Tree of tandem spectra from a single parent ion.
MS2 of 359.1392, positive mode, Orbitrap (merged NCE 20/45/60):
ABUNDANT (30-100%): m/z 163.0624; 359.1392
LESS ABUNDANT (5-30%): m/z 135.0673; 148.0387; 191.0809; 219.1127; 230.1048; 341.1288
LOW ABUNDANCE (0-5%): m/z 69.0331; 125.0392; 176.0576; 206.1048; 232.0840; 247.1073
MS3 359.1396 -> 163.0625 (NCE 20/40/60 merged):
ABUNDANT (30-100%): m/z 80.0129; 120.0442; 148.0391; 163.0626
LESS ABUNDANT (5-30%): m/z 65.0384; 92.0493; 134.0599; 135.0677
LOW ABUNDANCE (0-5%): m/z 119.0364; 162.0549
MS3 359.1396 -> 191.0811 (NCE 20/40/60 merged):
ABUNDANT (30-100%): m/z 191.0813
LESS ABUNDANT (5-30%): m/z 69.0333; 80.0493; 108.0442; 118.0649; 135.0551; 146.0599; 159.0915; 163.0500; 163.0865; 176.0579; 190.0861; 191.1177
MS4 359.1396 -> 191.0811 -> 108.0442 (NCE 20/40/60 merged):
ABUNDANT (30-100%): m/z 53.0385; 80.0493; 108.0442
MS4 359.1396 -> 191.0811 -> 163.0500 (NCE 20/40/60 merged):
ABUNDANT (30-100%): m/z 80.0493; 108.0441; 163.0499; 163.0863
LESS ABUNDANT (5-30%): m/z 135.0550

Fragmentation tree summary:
C19H20FN2O4+ -(C10H11FNO2)-> C9H9NO2+
C19H20FN2O4+ -(C9H9FO2)-> C10H11N2O2+ -(C2H4)-> C8H7N2O2+
Question: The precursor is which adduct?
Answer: [M+H]+
Question: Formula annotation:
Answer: C19H19FN2O4
Question: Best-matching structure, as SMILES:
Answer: COc1ccc(NC(=O)COc2ccccc2F)cc1N1CCCC1=O
